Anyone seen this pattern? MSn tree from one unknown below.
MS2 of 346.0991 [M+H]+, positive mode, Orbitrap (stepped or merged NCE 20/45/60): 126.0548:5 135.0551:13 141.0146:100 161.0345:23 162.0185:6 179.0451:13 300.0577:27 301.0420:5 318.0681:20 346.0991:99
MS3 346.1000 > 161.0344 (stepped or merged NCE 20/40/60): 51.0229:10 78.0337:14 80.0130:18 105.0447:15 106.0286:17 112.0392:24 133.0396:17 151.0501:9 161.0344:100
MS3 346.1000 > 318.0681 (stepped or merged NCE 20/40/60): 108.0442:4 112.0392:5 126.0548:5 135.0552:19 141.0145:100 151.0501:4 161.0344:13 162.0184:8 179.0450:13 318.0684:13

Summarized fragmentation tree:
C17H14F2N3O3+ -(C9H9F2NO)-> C8H5N2O2+
C17H14F2N3O3+ -(C2H4)-> C15H10F2N3O3+
1. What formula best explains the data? C17H13F2N3O3
2. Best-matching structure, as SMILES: CCOC(=O)c1cnn2ccc(NC(=O)c3c(F)cccc3F)cc12
